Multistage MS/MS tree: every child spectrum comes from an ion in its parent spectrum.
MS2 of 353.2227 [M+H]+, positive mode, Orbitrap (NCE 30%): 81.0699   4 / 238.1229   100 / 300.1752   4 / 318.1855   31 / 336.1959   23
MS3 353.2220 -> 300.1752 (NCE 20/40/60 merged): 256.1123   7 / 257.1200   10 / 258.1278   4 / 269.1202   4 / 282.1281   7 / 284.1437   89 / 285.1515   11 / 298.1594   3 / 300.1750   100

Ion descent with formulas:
C22H29N2O2+ -(H7NO2)-> C22H22N+
FORMULA	C22H28N2O2
SMILES	CC(C)c1ccc(-c2ccc(NC3CCC(O)CC3)c(C(N)=O)c2)cc1
NAME	Grp94 Inhibitor-1
